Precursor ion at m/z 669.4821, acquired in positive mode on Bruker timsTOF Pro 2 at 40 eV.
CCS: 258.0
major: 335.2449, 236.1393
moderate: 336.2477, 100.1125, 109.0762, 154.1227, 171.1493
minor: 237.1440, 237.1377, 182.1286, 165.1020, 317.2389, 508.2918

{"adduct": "[2M+H]+", "formula": "C18H30N4O2", "smiles": "Cc1n[nH]c(C)c1CC(C)C(=O)NCCC(=O)N1CCCCC1C"}
